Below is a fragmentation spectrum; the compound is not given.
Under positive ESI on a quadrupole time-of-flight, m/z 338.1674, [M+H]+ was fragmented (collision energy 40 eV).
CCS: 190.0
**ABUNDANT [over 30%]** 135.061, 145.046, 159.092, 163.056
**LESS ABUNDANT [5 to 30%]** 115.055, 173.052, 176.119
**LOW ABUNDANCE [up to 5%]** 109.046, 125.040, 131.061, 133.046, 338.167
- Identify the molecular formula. C20H20FN3O
- Suggested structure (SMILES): O=C(NCCCc1nc2ccccc2[nH]1)C1CC1c1ccc(F)cc1
